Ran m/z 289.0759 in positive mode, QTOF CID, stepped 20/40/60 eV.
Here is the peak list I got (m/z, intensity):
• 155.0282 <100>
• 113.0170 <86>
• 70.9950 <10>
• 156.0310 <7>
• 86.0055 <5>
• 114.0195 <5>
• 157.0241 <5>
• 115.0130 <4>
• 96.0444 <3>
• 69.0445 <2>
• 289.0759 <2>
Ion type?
[M+H]+
Theoretical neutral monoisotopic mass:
288.0681
What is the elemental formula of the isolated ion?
C13H13N4O2S+
Fragment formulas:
155.0282 C6H7N2OS+; 113.0170 C4H5N2S+; 86.0055 C3H4NS+
Fragment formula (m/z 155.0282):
C6H7N2OS+
Neutral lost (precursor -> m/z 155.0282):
C7H6N2O
Based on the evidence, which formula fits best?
C13H12N4O2S
Rings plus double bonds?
10
What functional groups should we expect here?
amide; nitrile; pyridine; thiazole
SMILES:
CC(=O)Nc1nc(Cn2ccc(C)c(C#N)c2=O)cs1
